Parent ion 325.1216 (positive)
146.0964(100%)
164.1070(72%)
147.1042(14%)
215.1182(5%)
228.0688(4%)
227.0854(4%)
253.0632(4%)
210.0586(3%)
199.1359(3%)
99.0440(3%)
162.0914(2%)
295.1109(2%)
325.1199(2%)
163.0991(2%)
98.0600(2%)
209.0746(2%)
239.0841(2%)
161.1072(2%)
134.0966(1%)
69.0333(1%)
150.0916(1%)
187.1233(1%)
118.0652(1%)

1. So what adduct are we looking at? [M+H]+
2. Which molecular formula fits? C15H20N2O4S
3. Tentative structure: C1OCC1(C)C(=O)NS(=O)(=O)c1ccc2c(c1)N(C)CCC2
4. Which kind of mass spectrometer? Orbitrap ID-X
5. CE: NCE 30%
